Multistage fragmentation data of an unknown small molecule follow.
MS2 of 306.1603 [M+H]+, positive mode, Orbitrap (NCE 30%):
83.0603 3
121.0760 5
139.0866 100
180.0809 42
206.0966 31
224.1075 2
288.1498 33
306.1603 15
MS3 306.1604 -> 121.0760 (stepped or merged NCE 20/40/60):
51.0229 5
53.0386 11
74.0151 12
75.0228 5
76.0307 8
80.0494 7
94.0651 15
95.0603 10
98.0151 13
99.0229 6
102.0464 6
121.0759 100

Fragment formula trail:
C19H20N3O+ -(C12H11NO)-> C7H9N2+
{"formula": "C19H19N3O", "smiles": "Cc1ccn(CC(O)Cn2c3ccccc3c3ccccc32)n1"}
